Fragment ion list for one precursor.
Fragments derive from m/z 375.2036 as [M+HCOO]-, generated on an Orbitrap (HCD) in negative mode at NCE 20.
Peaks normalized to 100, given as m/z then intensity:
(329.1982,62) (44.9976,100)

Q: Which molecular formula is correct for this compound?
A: C18H26N4O2
Q: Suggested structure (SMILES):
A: c1cc(NC(=O)N2CC(N3CCNC(=O)C3)C2)ccc1C(C)(C)C
